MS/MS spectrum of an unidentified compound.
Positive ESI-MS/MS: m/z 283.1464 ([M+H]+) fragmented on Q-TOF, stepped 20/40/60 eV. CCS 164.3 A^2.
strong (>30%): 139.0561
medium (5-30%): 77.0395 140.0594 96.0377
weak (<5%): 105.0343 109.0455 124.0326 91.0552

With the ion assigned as [M+H]+, the free molecule has mass 283.1464 - 1.0073 = 282.1391.
Mass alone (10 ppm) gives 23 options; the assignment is C14H19FN2O3, error +4.1 ppm, RDBE 6.
Interpreting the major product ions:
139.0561 C8H8FO+, loss of C6H12N2O2
96.0377 C6H5F+, loss of C8H15N2O3
The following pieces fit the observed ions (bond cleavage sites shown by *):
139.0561 *Cc1ccc(OC)c(F)c1
96.0377 *c1ccc(*)c(F)c1
Compound: (2R,3S)-4-[(3-fluoro-4-methoxyphenyl)methyl]-2-methylmorpholine-3-carboxamide. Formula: C14H19FN2O3. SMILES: COc1ccc(CN2CCOC(C)C2C(N)=O)cc1F.
